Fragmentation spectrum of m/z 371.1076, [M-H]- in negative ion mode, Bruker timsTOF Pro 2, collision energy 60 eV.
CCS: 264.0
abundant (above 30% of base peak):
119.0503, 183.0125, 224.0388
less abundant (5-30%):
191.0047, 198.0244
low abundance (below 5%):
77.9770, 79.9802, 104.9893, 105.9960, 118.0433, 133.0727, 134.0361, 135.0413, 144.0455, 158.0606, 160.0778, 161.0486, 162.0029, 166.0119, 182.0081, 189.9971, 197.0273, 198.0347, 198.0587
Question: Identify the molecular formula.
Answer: C19H20N2O4S
Question: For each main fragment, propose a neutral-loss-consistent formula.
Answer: 224.0388 C10H10NO3S-, 183.0125 C8H7O3S-, 119.0503 C8H7O-
Question: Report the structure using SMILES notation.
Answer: Cc1ccc(N2CCC(NS(=O)(=O)c3ccc4c(c3)CCO4)C2=O)cc1
